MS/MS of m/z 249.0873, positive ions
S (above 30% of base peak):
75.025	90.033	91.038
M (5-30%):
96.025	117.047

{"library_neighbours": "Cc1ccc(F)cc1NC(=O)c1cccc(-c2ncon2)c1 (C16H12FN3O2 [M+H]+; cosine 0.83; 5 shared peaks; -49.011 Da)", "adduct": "[M+H]+", "neutral_mass": "248.0797", "formula": "C12H12N2O4", "fragments": "75.025 C6H3+", "rdbe": "8", "smiles": "COCCc1nc(-c2ccc(C(=O)O)cc2)no1", "instrument": "Bruker timsTOF Pro 2", "collision_energy": "60 eV", "ccs": "155.7"}
